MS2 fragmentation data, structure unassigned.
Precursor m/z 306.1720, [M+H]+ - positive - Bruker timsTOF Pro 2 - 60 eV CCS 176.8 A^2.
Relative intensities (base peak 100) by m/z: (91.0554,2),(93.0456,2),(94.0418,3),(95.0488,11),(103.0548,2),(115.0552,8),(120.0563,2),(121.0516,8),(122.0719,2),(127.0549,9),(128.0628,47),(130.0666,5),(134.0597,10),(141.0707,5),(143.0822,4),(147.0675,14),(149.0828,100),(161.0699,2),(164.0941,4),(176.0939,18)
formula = C18H19N5
smiles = CCc1nnc2ccc(N3CC4CCC3c3ccccc34)nn12
name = (1S,8S)-9-{3-ethyl-[1,2,4]triazolo[4,3-b]pyridazin-6-yl}-9-azatricyclo[6.2.2.0,2,7]dodeca-2,4,6-triene
